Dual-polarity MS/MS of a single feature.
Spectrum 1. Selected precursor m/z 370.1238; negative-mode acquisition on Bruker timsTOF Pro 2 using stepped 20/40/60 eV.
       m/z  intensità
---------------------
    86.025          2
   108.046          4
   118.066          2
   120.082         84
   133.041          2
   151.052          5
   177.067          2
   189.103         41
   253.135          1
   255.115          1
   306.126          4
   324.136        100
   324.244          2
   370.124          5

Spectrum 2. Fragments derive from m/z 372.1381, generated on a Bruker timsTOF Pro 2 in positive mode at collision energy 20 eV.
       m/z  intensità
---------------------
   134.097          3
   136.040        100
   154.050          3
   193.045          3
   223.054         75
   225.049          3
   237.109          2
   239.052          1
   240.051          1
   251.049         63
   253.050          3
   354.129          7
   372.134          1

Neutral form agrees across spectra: 371.1311 from 370.1238 as [M-H]-, 371.1308 from 372.1381 as [M+H]+.
Which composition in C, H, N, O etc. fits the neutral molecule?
C19H21N3O3S
Exercise: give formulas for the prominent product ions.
from the [M+H]+ precursor, 354.129 C19H20N3O2S+; 223.054 C10H11N2O2S+; 136.040 C7H6NO2+
Write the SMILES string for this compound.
Cc1ccc(C(=O)N2CSCC2C(=O)Nc2ccc(C)c(C)c2)c(=O)[nH]1
